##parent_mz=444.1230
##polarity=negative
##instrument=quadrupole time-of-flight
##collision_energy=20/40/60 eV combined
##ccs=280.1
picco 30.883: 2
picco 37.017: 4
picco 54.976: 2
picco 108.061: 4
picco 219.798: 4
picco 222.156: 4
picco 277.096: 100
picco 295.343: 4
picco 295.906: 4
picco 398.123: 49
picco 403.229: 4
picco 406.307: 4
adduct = [M+HCOO]-
formula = C20H21N3O4S
fragments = 277.096 C17H13N2O2-
smiles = CCS(=O)(=O)N1CC(CNC(=O)c2cc(-c3ccco3)nc3ccccc23)C1
name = N-{[1-(ethanesulfonyl)azetidin-3-yl]methyl}-2-(furan-2-yl)quinoline-4-carboxamide
